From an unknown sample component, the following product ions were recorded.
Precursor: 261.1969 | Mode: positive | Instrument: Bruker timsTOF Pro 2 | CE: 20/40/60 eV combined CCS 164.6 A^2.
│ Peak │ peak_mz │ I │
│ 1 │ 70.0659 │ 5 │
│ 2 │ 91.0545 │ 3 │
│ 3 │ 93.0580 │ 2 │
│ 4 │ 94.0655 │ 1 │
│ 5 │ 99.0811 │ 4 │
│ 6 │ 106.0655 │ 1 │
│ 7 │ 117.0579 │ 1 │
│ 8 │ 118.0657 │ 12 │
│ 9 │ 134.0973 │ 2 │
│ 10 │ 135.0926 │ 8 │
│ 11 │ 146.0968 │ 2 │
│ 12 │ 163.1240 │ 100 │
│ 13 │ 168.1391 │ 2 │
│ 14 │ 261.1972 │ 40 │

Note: [M+H]+ assumed; M = 261.1969 - 1.0073 = 260.1896 Da.
Mass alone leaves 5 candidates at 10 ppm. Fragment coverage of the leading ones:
C13H25FN2O2 -1.5 ppm, 7%
C16H24N2O +2.9 ppm, 100%
C14H29O2P -3.4 ppm, 3%
C15H29ClO -4.1 ppm, 3%
C9H21FN8 +8.8 ppm, 80%
C16H24N2O (+2.9 ppm, RDBE 6) gives the best fit to the product ions.
Annotated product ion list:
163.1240 C10H15N2+, loss of C6H10O
135.0926 C8H11N2+, loss of C8H14O
118.0657 C8H8N+, loss of C8H17NO
99.0811 C6H11O+, loss of C10H14N2
70.0659 C4H8N+, loss of C12H17NO; pyrrolinium (proline/pyrrolidine immonium)
Likely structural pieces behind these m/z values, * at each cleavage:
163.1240 *N1CCC(Nc2ccccc2)C1
99.0811 *C(=O)CC(C)(C)C
70.0659 *C1CCN(*)C1
Conclusion: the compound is CC(C)(C)CC(=O)N1CCC(Nc2ccccc2)C1, formula C16H24N2O.
